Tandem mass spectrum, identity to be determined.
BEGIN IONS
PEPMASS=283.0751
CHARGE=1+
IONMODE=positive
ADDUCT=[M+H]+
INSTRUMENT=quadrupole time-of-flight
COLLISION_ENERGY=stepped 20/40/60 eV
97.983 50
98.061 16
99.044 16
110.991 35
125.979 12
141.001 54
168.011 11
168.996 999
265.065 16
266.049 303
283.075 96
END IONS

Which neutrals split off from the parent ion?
H3N (ammonia) to 266.049
Assigned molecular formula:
C12H14N2O4S
Deduced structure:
O=C(OC)c1ccc(C(=O)NC2CCC(=O)NC2)s1
